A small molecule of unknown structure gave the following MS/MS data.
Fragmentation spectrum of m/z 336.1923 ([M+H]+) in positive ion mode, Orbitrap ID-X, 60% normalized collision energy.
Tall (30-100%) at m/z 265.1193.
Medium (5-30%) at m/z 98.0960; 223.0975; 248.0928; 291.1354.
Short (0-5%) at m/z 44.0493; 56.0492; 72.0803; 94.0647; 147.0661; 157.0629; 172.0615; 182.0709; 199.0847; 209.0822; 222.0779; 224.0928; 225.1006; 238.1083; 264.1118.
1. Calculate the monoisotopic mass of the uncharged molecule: 335.1858
2. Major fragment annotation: 291.1354 C16H15N6+; 265.1193 C14H13N6+; 248.0928 C14H10N5+; 222.0779 C12H8N5+; 98.0960 C6H12N+; 56.0492 C3H6N+
3. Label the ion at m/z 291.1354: C16H15N6+
4. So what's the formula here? C18H21N7
5. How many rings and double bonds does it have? 12
6. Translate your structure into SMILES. CCN1CCN(c2nc(Nc3ccccc3)c3nccnc3n2)CC1
